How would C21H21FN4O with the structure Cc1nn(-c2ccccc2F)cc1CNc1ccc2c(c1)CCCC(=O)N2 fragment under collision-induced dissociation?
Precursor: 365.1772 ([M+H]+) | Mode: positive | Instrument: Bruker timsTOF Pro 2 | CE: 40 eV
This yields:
69.057=4 = C4H7N+,122.040=6,133.045=2,148.056=17,161.063=2,162.072=29,169.077=5,177.084=6 = C10H10FN2+,189.083=100 = C11H10FN2+,365.179=2 = C21H22FN4O+
Collision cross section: 196.5
